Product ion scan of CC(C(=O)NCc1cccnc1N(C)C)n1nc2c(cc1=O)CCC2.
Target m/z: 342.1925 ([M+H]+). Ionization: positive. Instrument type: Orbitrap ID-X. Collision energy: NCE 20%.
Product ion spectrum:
# m/z	rel. int.
191.081	100
342.192	46
135.092	46
123.092	32
163.087	9
